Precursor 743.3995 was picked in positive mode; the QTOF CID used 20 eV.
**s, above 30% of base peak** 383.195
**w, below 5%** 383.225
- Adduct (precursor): [2M+Na]+
- Molecular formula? C20H28N2O4
